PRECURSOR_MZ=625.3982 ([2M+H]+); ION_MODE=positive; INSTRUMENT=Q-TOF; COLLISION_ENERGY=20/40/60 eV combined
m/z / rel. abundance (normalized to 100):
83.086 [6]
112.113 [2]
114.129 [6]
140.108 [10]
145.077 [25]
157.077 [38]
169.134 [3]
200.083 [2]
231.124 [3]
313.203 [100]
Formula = C18H24N4O
Precursor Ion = C36H49N8O2+
Fragments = 313.203 C18H25N4O+, 157.077 C10H9N2+, 145.077 C9H9N2+
Groups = urea; benzene ring; pyrazole
Smiles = CN(C(=O)NCc1ccc(-n2cccn2)cc1)C1CCCCC1
